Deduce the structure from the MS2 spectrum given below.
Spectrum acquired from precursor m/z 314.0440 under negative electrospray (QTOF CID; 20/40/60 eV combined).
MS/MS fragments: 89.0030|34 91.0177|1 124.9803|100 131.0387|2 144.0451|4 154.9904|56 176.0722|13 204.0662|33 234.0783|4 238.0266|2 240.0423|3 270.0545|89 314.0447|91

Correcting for [M-H]-, the parent compound comes out at 314.0440 + 1.0073 = 315.0513 Da.
formula_candidates=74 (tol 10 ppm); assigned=C13H14ClNO6; error=+1.0 ppm; rdbe=7
The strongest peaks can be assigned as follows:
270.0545 C12H13ClNO4-, loss of carbon dioxide (CO2)
234.0783 C12H12NO4-, loss of CHClO2
204.0662 C11H10NO3-, loss of C2H3ClO3
154.9904 C7H4ClO2-, loss of C6H9NO4
124.9803 C6H2ClO-, loss of C7H11NO5
89.0030 C6HO-, loss of C7H12ClNO5
Fragmentation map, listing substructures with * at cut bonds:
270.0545 *C(CCOC)NC(=O)c1cc(Cl)c2c(c1)OCO2
234.0783 *c1cc(C(=O)NC(*)CCOC)cc2c1OCO2
154.9904 *c1cc(Cl)c2c(c1)OCO2
Annotation: c1c(C(=O)NC(CCOC)C(=O)O)cc2c(c1Cl)OCO2, C13H14ClNO6
